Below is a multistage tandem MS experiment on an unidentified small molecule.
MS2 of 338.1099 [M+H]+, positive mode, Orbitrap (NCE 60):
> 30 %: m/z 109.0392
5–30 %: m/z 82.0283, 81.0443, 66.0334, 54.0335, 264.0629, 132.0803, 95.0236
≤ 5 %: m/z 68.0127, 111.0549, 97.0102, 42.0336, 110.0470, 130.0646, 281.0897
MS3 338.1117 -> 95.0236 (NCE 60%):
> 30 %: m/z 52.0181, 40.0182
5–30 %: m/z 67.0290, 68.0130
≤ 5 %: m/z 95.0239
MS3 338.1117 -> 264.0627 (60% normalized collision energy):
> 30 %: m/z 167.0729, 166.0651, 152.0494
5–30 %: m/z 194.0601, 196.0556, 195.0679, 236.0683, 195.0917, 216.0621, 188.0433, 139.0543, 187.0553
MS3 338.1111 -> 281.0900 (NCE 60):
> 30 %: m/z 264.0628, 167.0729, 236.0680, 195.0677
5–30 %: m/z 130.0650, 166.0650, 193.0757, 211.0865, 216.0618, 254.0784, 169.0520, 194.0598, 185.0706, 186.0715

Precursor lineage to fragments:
C16H15F3N3O2+ -(C12H12F3NO)-> C4H3N2O+
C16H15F3N3O2+ -(C2H3NO)-> C14H12F3N2O+
FORMULA: C16H14F3N3O2
SMILES: COc1nccc(C(=O)N2CCC(C(F)(F)F)c3ccccc32)n1
